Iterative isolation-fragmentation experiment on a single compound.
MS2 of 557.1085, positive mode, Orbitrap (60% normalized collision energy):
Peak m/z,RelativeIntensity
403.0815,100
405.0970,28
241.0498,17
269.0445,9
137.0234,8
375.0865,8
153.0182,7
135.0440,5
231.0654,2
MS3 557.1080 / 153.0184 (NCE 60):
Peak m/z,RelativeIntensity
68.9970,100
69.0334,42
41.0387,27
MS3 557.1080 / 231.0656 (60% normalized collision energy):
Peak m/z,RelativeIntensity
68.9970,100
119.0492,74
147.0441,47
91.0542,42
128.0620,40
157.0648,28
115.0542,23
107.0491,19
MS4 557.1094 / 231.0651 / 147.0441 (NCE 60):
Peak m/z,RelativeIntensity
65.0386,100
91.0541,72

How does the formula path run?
C30H21O11+, minus C23H16O7 gives C7H5O4+
C30H21O11+, minus C17H10O7 gives C13H11O4+, minus C4H4O2 gives C9H7O2+
Adduct	[M+H]+
Formula	C30H20O11
Name	3'-Hydroxy-Volkensiflavon
Smiles	O=C1c2c(O)cc(O)cc2OC(c2ccc(O)c(O)c2)C1c1c(O)cc(O)c2c(=O)cc(-c3ccc(O)cc3)oc12
Reported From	Garcinia nervosa
